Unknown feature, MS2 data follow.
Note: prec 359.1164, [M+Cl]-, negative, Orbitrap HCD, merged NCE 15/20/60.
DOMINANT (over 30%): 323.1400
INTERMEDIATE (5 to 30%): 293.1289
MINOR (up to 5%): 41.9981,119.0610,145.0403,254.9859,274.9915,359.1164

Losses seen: ClH (hydrogen chloride) to 323.1400
So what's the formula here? C19H20N2O3
SMILES: O=C(Nc1cnc2c(c1)COCC2)c1cccc(C2CCOC2)c1
